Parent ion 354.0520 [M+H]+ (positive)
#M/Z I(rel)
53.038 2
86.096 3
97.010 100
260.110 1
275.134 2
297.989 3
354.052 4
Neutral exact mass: 353.0449. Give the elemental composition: C16H20BrNOS. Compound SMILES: CC(C)(C)NCc1cc(Br)ccc1OCc1cccs1. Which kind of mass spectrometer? Orbitrap ID-X. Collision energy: NCE 20/30/60 merged.
